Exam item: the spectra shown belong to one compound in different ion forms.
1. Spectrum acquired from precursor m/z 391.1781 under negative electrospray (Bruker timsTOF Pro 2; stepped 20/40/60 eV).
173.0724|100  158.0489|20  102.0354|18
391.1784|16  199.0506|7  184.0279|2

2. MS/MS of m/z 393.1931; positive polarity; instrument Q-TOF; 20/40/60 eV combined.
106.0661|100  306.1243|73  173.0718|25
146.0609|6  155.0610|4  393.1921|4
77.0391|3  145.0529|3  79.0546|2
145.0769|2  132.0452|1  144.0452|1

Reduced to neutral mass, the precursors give 392.1854 from 391.1781 as [M-H]-; 392.1858 from 393.1931 as [M+H]+.
formula	C22H24N4O3
fragments	from the [M+H]+ precursor, 306.1243 C18H16N3O2+; 173.0718 C10H9N2O+; 155.0610 C10H7N2+; 146.0609 C9H8NO+; 106.0661 C7H8N+
smiles	Cn1nc(CC(=O)Nc2ccc(CN3CCOCC3)cc2)c2ccccc2c1=O
